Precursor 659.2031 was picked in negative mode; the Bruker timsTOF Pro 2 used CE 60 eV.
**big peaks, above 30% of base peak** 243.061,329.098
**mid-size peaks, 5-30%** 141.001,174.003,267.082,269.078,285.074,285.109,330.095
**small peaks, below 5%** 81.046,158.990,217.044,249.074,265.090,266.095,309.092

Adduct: [2M-H]-
Formula: C14H19FN2O4S
Smiles: O=C(O)CCCN1CCN(S(=O)(=O)c2ccccc2F)CC1
Name: 4-[4-(2-fluorobenzenesulfonyl)piperazin-1-yl]butanoic acid
